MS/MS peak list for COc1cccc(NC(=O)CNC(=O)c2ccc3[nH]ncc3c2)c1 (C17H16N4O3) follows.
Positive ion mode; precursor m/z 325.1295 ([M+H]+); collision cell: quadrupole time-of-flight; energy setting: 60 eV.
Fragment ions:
77.039;11
90.035;69
91.043;9
92.050;8
103.055;6
104.050;8
117.046;100
118.053;69
124.077;11
131.061;26
145.041;74
174.064;9
